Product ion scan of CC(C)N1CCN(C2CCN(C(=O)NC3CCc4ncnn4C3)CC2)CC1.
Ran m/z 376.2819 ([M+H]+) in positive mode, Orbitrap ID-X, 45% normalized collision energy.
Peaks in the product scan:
55.0542   3%
56.0495   7%
84.0808   47%
87.0917   4%
126.1152   8%
129.1387   19%
141.1388   3%
165.0773   100%
195.1368   5%
210.1605   3%
212.2125   23%
248.1510   3%
